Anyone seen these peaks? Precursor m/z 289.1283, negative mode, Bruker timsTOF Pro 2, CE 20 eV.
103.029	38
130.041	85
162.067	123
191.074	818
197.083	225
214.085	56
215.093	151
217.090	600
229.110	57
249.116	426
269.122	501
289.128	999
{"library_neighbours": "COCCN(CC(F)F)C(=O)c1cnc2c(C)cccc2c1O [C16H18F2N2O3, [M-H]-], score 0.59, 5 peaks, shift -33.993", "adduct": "[M-H]-", "neutral_mass": "290.1354", "formula": "C12H17F3N4O", "groups": "methoxy; tertiary amine; pyrrolidine; trifluoromethyl", "smiles": "COC1CC(c2nc(C3CC3)n[nH]2)N(CC(F)(F)F)C1"}
